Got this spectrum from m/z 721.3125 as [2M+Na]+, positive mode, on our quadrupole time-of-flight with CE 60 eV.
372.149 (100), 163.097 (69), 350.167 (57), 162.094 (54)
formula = C18H21F2N3O2
smiles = Cc1ccc2c(c1)OC(C)CN2C(=O)Cc1c(C)nn(C(F)F)c1C
